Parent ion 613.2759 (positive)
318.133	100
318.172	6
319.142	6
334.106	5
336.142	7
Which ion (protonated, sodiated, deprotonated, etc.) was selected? [2M+Na]+. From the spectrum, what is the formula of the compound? C16H17N5O. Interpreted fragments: 318.133 C16H17N5NaO+. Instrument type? Bruker timsTOF Pro 2. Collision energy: 20 eV. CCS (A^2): 238.5.
